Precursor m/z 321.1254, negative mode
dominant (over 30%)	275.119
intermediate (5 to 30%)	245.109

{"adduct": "[M+HCOO]-", "formula": "C15H17FN2O2", "rdbe": "8", "smiles": "Cc1cc(F)cc2[nH]c(C(=O)NC3(CCO)CC3)cc12", "instrument": "Orbitrap ID-X", "collision_energy": "NCE 20%"}
